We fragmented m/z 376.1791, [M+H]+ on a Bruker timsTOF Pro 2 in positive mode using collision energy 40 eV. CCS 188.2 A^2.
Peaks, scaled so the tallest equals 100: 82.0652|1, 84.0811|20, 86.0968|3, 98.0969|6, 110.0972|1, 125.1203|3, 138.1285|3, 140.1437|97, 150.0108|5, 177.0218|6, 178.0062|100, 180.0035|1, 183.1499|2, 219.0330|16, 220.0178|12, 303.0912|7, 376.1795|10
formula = C20H26ClN3O2
name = 3-(2-chlorophenyl)-5-methyl-N-[1-(2-methylpropyl)piperidin-4-yl]-1,2-oxazole-4-carboxamide
smiles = Cc1onc(-c2ccccc2Cl)c1C(=O)NC1CCN(CC(C)C)CC1
